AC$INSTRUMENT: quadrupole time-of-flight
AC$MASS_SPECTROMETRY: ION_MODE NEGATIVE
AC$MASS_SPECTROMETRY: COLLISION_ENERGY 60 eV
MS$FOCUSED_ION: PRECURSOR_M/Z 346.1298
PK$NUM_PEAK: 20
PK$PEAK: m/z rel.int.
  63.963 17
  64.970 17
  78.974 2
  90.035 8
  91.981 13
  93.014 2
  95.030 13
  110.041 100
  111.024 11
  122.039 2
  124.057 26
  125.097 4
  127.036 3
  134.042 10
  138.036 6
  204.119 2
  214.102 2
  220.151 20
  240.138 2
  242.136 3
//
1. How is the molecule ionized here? [M-H]-
2. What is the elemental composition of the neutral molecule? C16H23F2NO3S
3. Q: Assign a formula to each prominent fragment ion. 95.030 C6H4F-; 64.970 HO2S-; 63.963 O2S-
4. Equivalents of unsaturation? 5
5. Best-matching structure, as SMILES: O=S(=O)(Cc1c(F)cccc1F)NCC1(CCO)CCCCC1
